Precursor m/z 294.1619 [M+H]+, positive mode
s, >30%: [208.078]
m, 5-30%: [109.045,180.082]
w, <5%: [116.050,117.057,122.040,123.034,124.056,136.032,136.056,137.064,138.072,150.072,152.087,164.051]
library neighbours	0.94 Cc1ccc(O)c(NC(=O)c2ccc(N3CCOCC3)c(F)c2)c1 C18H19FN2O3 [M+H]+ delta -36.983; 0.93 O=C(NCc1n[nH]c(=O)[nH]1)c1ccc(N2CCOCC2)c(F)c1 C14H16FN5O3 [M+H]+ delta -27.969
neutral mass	293.1540
candidate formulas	C17H24ClNO (-0.1 ppm), C12H21F2N3O3 (-1.6 ppm), C15H20FN3O2 (+2.3 ppm), C18H19N3O (+6.2 ppm); 14 CHNOPSFCl formulas within 10 ppm
formula	C15H20FN3O2
rdbe	7
name	4-[2-fluoro-4-(piperazine-1-carbonyl)phenyl]morpholine
smiles	C1CN(c2ccc(C(=O)N3CCNCC3)cc2F)CCO1
instrument	Bruker timsTOF Pro 2
collision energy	40 eV
ccs	171.6
